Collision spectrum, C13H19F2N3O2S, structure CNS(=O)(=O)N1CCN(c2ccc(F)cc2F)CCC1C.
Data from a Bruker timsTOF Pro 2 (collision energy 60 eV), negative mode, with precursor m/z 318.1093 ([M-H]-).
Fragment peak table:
m/e = 149.052,135.036,134.040,128.031,120.026,114.034,113.020,109.007,108.026,93.997,93.015,92.989,88.020,63.964
Intensity = 0.18,0.21,0.89,1.00,0.05,0.26,0.14,0.07,0.27,0.35,0.21,0.26,0.32,0.51
label = C8H6FN2-,-,C8H5FN-,C6H4F2N-,C7H3FN-,-,-,CH5N2O2S-,C6H3FN-,CH4NO2S-,-,CH3NO2S-,C6H2N-,O2S-
CCS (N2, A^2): 168.9
